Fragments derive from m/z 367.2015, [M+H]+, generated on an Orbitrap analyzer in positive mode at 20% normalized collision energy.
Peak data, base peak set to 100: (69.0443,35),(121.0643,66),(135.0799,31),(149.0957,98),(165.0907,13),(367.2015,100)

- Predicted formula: C22H26N2O3
- Compound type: Benzene and substituted derivatives / Benzylethers
- Structural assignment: COc1ccc(CCCOC(Cn2ccnc2)c2ccc(OC)cc2)cc1
